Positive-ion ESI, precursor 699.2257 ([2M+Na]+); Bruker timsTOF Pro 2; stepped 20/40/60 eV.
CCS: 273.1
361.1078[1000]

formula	C18H15FN4O2
